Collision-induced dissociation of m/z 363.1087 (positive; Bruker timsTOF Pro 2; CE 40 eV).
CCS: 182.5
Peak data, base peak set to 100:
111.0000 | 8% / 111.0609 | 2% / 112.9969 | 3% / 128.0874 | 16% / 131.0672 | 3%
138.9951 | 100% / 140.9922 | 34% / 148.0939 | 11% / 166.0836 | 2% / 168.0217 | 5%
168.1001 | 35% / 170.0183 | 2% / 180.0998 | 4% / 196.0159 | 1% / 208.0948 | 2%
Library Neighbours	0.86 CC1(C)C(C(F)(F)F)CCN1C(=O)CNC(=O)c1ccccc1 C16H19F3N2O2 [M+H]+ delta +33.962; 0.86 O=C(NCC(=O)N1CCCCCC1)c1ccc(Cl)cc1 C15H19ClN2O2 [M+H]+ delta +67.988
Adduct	[M+H]+
Neutral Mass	362.1009
Candidate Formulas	C11H24ClFN4O2S2 (+0.3 ppm), C16H18ClF3N2O2 (+1.5 ppm), C10H21F2N4O4PS (+6.9 ppm); 117 CHNOPSFCl formulas within 10 ppm
Formula	C16H18ClF3N2O2
Smiles	CC1(C)C(C(F)(F)F)CCN1C(=O)CNC(=O)c1cccc(Cl)c1
